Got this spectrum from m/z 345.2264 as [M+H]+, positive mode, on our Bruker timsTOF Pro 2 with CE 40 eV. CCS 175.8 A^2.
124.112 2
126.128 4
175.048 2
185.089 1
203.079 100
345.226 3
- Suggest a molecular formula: C17H27F3N4
- Interpreted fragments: 203.079 C9H10F3N2+, 126.128 C8H16N+
- What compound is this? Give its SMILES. n1c(C(F)(F)F)c(CNCC2(C)CCN(C)CC2)n2c1CCCC2
